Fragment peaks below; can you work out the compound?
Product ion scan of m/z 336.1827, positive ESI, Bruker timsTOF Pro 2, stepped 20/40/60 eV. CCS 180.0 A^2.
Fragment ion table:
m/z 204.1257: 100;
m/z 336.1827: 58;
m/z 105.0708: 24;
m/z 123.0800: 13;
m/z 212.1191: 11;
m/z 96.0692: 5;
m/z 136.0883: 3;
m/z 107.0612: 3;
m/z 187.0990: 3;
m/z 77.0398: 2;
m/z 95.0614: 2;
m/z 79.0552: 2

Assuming [M+H]+, subtracting the adduct gives 336.1827 - 1.0073 = 335.1754 Da for the neutral.
There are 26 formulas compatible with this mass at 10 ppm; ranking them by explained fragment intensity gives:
C16H22FN5O2 -1.0 ppm, 100%
C19H21N5O +2.4 ppm, 100%
C17H26N3O2P -2.5 ppm, 100%
C16H25N5OS -7.6 ppm, 100%
C18H25NO5 +6.4 ppm, 94%
Tied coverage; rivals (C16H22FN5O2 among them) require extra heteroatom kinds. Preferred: C19H21N5O, +2.4 ppm, RDBE 12.
Explained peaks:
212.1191 C13H14N3+, loss of C6H8N2O
204.1257 C10H14N5+, loss of C9H8O
105.0708 C8H9+, loss of C11H13N5O
Best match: c1(NC(=O)Cc2ccc(C)cc2)cc(C)nn1-c1nc(C)cc(C)n1 [C19H21N5O]
